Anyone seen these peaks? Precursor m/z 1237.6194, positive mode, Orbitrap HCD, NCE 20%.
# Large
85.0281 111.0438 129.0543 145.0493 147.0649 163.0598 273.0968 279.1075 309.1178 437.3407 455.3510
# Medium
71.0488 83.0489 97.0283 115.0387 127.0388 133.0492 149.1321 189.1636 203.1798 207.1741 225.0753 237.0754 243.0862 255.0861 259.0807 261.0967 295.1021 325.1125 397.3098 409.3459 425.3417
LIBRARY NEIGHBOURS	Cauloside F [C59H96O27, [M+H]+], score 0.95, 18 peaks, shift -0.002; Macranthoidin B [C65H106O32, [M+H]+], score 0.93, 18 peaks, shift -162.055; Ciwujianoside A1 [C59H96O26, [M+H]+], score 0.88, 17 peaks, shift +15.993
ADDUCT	[M+H]+
NEUTRAL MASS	1236.6139
FORMULA	C59H96O27
FRAGMENTS	309.1178 C12H21O9+, 279.1075 C11H19O8+, 273.0968 C12H17O7+, 163.0598 C6H11O5+, 147.0649 C6H11O4+, 145.0493 C6H9O4+, 129.0543 C6H9O3+, 85.0281 C4H5O2+
CLASS	Lipids and lipid-like molecules > Prenol lipids
SMILES	CC1OC(OC2C(OC3CCC4(C)C(CCC5(C)C4CC=C4C6CC(C)(C)CCC6(C(=O)OC6OC(COC7OC(CO)C(O)C(O)C7O)C(O)C(O)C6O)CCC45C)C3(C)CO)OCC(O)C2O)C(O)C(OC2OC(CO)C(O)C(O)C2O)C1O
NAME	Macranthoidin A
MAIN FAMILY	Caprifoliaceae
